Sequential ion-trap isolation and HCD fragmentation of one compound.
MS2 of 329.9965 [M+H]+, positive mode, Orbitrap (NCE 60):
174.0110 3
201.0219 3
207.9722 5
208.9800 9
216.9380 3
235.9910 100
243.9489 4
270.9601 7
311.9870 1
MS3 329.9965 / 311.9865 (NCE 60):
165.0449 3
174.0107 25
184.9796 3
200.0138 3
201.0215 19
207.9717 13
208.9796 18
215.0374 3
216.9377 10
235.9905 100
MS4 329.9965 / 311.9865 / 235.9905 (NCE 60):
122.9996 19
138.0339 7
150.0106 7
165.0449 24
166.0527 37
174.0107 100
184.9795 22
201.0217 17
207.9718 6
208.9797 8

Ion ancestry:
C13H11Cl3N3O+, minus H2O gives C13H9Cl3N3+, minus C2H3ClN gives C11H6Cl2N2+
{"formula": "C13H10Cl3N3O", "smiles": "c1c(Cl)cc(Cl)c(Cl)c1-c1ccc(C(=O)NC)nc1N"}
